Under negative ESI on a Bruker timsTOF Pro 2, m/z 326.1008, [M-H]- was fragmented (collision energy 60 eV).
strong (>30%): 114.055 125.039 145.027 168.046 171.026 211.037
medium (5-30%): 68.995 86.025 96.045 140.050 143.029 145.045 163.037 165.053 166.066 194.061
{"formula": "C16H16F3NO3", "smiles": "O=C(NC1(C(=O)O)CCC1)C1CC1c1ccccc1C(F)(F)F", "name": "1-{2-[2-(trifluoromethyl)phenyl]cyclopropaneamido}cyclobutane-1-carboxylic acid"}
